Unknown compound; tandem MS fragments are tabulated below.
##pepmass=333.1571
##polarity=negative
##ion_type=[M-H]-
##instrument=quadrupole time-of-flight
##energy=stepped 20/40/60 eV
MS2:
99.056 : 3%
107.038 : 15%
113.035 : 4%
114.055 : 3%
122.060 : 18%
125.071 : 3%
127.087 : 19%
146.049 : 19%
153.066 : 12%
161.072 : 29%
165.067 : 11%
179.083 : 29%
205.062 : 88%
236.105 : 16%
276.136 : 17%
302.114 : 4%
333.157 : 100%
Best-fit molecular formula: C16H22N4O4
Elucidated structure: CNC(=O)C1CCCN1C(=O)CNC(=O)c1cc(C)nc(OC)c1
